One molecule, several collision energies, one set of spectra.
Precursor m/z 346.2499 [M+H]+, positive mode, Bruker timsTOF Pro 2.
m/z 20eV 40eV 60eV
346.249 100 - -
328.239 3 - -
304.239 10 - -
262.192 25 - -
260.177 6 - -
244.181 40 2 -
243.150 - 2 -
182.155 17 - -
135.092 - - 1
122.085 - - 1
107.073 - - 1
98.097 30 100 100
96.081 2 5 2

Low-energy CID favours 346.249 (C20H32N3O2+), whereas high-energy CID favours 98.097 (C6H12N+).
{"fragments": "262.192 C15H24N3O+, 244.181 C15H22N3+, 182.155 C11H20NO+, 98.097 C6H12N+", "formula": "C20H31N3O2", "smiles": "CC(=O)Nc1cc(NCC2CCN(C(=O)C(C)(C)C)CC2)ccc1C"}
